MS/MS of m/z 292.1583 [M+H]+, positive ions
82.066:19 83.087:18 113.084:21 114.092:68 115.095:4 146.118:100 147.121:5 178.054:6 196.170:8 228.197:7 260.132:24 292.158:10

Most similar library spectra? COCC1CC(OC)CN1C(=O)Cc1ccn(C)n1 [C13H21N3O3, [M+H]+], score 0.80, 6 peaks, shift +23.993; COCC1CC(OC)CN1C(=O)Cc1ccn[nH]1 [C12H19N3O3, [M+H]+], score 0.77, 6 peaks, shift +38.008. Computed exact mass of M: 291.1504. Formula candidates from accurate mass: C12H23FN3O2P (-0.6 ppm), C13H25NO4S (+2.0 ppm), C16H22ClN3 (+2.7 ppm), C13H26ClN3S (-8.8 ppm); 16 CHNOPSFCl formulas within 10 ppm. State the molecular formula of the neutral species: C13H25NO4S. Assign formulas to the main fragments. 260.132 C12H22NO3S+, 146.118 C7H16NO2+, 114.092 C6H12NO+. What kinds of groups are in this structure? methoxy, sulfonamide, pyrrolidine. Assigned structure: COCC1CC(OC)CN1S(=O)(=O)CC1CCCC1. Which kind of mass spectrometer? Bruker timsTOF Pro 2. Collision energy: 20 eV. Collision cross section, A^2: 163.2.
